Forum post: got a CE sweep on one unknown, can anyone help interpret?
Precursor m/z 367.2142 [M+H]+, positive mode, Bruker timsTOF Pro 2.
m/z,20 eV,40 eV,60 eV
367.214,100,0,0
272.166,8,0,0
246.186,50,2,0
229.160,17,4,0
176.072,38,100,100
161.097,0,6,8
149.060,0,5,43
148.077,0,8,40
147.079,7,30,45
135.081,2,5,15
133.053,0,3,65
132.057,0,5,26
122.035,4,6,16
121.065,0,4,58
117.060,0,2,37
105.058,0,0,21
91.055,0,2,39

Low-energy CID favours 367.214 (C21H27N4O2+), whereas high-energy CID favours 176.072 (C10H10NO2+).
Note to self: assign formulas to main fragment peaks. 246.186 C16H24NO+; 229.160 C16H21O+; 176.072 C10H10NO2+; 148.077 C9H10NO+; 135.081 C9H11O+; 133.053 C6H5N4+; 122.035 C5H4N3O+; 121.065 C8H9O+
Suggest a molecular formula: C21H26N4O2
Structure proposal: COc1ccc2c(c1)CN(C(=O)Nc1ccncn1)C(C1CCCCC1)C2
